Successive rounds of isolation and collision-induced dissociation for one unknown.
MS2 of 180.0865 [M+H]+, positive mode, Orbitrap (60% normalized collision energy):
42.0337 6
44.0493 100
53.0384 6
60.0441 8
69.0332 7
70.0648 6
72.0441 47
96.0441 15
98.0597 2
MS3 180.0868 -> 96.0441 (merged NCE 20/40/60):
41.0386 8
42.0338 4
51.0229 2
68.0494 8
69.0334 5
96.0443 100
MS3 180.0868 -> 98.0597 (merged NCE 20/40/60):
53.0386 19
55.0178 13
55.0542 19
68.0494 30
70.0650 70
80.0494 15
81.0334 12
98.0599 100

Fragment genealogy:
C6H14NO5+ -(CH8O4)-> C5H6NO+
C6H14NO5+ -(CH6O4)-> C5H8NO+
formula	C6H13NO5
name	D-Galactosamine
smiles	NC1C(O)OC(CO)C(O)C1O
reported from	Escherichia coli
